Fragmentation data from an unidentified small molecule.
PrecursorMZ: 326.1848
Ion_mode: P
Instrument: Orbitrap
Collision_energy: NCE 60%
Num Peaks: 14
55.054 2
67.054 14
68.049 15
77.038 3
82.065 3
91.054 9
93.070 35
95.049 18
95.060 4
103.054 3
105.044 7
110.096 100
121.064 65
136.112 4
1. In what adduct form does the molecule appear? [M+H]+
2. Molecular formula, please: C19H23N3O2
3. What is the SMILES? CC(Oc1ccccc1)C(=O)N1C2CCC1CC(n1cccn1)C2
